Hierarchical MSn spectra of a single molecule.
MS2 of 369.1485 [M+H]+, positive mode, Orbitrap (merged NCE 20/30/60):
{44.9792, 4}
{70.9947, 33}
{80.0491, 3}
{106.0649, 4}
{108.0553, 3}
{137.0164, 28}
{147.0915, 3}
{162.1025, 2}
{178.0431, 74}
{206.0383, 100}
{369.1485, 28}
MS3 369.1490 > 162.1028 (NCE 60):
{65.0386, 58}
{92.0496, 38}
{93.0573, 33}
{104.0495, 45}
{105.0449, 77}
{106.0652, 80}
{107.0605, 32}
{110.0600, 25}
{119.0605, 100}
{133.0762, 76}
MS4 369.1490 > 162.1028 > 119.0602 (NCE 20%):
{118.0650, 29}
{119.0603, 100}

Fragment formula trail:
C18H21N6OS+ -(C9H9N3OS)-> C9H12N3+ -(C2H5N)-> C7H7N2+
1. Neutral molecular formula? C18H20N6OS
2. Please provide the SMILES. Cc1nc(-c2cnn(C)c2)sc1C(=O)N1CCNCC1c1cccnc1
